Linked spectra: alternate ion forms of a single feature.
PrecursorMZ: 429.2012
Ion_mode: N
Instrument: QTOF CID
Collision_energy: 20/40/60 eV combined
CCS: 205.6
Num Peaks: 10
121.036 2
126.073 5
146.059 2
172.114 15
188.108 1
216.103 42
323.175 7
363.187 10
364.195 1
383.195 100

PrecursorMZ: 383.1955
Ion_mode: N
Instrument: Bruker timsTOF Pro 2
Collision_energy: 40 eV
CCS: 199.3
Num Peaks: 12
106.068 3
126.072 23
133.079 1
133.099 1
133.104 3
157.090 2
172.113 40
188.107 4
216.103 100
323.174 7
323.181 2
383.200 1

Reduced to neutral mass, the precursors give 384.2030 from 429.2012 as [M+HCOO]-, 384.2028 from 383.1955 as [M-H]-.
Question: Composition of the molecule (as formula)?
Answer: C20H27F3N2O2
Question: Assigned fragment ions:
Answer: from the [M-H]- precursor, 323.174 C18H22F3N2-; 216.103 C13H14NO2-; 188.107 C12H14NO-; 172.113 C12H14N-; 126.072 C7H9FN-
Question: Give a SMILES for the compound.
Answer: CC(C)(C)c1ccc(C(=O)NCC(=O)N2CCC(C(F)(F)F)C2(C)C)cc1
